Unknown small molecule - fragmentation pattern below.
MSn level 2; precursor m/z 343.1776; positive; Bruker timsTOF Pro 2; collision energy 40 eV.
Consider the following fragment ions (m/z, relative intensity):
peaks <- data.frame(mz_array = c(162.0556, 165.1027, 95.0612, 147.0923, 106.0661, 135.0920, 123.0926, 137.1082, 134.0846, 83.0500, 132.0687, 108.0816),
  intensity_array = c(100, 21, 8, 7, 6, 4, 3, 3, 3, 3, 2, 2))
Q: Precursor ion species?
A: [M+H]+
Q: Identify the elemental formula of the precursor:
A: C18H23N4O3+
Q: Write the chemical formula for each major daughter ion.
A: 165.1027 C9H13N2O+; 162.0556 C9H8NO2+; 147.0923 C9H11N2+; 137.1082 C8H13N2+; 135.0920 C8H11N2+; 123.0926 C7H11N2+; 106.0661 C7H8N+; 95.0612 C5H7N2+
Q: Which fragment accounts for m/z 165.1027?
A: C9H13N2O+
Q: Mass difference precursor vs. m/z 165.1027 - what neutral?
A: C9H10N2O2
Q: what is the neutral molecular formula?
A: C18H22N4O3
Q: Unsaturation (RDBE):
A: 10
Q: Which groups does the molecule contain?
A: amide; pyridine; pyrazole
Q: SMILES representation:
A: Cn1cc(C2OCCC2CNC(=O)c2ccc(C3CC3)nc2O)cn1
